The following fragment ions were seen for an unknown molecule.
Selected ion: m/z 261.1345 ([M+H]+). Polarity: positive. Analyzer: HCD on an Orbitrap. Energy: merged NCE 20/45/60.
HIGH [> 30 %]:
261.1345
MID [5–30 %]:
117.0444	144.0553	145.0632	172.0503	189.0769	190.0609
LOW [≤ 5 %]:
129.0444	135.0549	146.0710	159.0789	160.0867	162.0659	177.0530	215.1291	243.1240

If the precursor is [M+H]+, then M = 261.1345 - 1.0073 = 260.1272 Da.
8 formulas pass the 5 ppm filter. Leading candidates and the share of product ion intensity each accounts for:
C13H16N4O2 -0.4 ppm, 100%
C13H24OS2 +1.4 ppm, 24%
C10H20ClF3N2 +2.0 ppm, 5%
C8H17ClN8 +2.9 ppm, 43%
C8H16F4N4O +4.6 ppm, 60%
Second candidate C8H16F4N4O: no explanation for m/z 215.1291. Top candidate C13H16N4O2: C12H15N4+.
Highest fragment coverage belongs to C13H16N4O2, which deviates by -0.4 ppm and has RDBE 8.
Assign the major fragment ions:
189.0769 C9H9N4O+, loss of C4H8O
172.0503 C9H6N3O+, loss of C4H11NO
145.0632 C8H7N3+, loss of C5H10NO2
144.0553 C8H6N3+, loss of C5H11NO2
The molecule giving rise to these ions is CCC(CO)NC(=O)c1ccc2c(N)ncnc2c1 (C13H16N4O2).
